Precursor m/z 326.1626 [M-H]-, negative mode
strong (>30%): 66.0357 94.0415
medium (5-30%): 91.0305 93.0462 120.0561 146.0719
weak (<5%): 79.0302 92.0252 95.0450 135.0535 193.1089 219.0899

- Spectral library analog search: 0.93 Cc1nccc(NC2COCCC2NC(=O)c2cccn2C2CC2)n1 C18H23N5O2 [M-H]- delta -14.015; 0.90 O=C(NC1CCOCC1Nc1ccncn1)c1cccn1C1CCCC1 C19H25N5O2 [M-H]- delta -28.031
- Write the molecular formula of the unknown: C17H21N5O2
- Assign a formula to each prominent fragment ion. 146.0719 C8H8N3-, 94.0415 C4H4N3-, 93.0462 C5H5N2-, 91.0305 C5H3N2-, 66.0357 C4H4N-
- Total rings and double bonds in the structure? 10
- Tentative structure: O=C(NC1CCOCC1Nc1ccncn1)c1cccn1C1CC1
- Which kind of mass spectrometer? Bruker timsTOF Pro 2
- Energy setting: 60 eV
- CCS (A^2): 179.3
